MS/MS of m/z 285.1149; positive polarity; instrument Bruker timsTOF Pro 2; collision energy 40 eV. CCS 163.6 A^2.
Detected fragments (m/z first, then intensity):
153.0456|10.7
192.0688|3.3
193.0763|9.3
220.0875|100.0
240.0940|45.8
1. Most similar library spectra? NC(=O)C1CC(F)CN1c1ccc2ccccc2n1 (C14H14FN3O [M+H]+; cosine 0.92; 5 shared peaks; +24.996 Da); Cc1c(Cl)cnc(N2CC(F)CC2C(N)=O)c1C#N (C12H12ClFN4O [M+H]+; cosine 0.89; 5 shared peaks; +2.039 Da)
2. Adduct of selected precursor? [M+H]+
3. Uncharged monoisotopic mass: 284.1073
4. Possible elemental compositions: C15H13FN4O (+1.0 ppm), C13H18FN2O2P (-4.8 ppm), C10H22ClN2O3P (+6.9 ppm); 31 CHNOPSFCl formulas within 10 ppm
5. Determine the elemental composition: C15H13FN4O
6. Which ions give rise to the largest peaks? 240.0940 C14H11FN3+, 193.0763 C13H9N2+
7. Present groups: amide, nitrile, benzene ring, pyridine, pyrrolidine
8. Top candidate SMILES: N#Cc1cc(N2CC(F)CC2C(N)=O)nc2ccccc12
